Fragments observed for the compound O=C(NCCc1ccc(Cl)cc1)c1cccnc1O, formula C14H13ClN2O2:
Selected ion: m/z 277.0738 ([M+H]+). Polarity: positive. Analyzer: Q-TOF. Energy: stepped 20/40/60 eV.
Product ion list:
[77.0384,8] C6H5+
[94.0289,28] C5H4NO+
[103.0544,22] C8H7+
[122.0240,100] C6H4NO2+
[139.0313,44] C8H8Cl+
[259.0627,6] C14H12ClN2O+
[277.0742,11] C14H14ClN2O2+
